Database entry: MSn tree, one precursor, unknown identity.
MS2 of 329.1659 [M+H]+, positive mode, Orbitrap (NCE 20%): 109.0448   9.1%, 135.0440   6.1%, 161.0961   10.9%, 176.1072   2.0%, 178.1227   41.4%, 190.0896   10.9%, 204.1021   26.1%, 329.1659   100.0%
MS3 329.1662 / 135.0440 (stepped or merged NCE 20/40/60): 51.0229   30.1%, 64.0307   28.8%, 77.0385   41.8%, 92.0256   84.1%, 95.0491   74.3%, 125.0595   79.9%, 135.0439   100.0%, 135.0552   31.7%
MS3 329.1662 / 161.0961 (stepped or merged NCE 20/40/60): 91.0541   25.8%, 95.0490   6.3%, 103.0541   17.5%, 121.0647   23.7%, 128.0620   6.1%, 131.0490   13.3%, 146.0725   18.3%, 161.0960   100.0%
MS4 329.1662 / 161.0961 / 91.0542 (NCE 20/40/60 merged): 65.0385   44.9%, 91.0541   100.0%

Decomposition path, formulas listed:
C19H22FN2O2+, minus C8H9FN2O gives C11H13O+, minus C4H6O gives C7H7+
Formula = C19H21FN2O2
Smiles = COc1ccc(C2CCN(C(=O)NCc3ccc(F)cc3)C2)cc1
Name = N-[(4-fluorophenyl)methyl]-3-(4-methoxyphenyl)pyrrolidine-1-carboxamide
